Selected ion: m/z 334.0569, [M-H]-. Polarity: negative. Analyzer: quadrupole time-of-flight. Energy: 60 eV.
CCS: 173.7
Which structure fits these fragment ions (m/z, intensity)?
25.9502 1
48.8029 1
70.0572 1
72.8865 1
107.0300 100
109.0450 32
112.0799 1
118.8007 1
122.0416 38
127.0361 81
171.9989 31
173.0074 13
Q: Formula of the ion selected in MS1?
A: C13H14F2NO5S-
Q: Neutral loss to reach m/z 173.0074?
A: C6H8FNO3
Q: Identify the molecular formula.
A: C13H15F2NO5S
Q: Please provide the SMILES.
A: Cc1cc(S(=O)(=O)N2CCOCC2CC(=O)O)c(F)cc1F
Q: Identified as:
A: 2-[4-(2,4-difluoro-5-methylbenzenesulfonyl)morpholin-3-yl]acetic acid
